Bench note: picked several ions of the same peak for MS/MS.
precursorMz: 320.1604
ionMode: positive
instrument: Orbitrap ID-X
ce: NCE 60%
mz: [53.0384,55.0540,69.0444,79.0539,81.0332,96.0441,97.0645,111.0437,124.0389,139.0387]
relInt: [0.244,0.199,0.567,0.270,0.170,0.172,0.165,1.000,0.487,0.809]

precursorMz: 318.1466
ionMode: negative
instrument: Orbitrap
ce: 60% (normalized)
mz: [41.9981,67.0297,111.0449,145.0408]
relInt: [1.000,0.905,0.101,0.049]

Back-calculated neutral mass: 319.1531 from 320.1604 as [M+H]+; 319.1539 from 318.1466 as [M-H]-.
Write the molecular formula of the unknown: C16H21N3O4
Assign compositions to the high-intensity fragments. from the [M+H]+ precursor, 139.0387 C7H7O3+, 124.0389 C6H6NO2+, 111.0437 C6H7O2+, 79.0539 C6H7+, 69.0444 C3H5N2+
Identify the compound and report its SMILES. COCc1ccc(C(=O)NC2CC(Cn3ccnc3)CC2O)o1
